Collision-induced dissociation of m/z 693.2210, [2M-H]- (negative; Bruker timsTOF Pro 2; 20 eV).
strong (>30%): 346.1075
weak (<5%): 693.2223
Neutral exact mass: 347.1145. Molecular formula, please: C16H17F4NO3.
